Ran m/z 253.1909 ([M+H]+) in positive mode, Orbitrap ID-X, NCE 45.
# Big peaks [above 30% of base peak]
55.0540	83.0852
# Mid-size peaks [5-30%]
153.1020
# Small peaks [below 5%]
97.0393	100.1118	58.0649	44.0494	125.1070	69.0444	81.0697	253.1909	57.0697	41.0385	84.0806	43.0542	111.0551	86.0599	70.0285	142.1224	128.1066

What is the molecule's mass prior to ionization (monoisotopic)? 252.1838
Give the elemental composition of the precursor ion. C14H25N2O2+
Annotate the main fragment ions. 153.1020 C8H13N2O+; 97.0393 C4H5N2O+; 83.0852 C6H11+; 55.0540 C4H7+
Candidate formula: C14H24N2O2
SMILES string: CC(C)CC1COC(C2=NC(CC(C)C)CO2)=N1
Can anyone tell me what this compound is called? (4R,4'R)-4,4'-Diisobutyl-4,4',5,5'-tetrahydro-2,2'-bioxazole
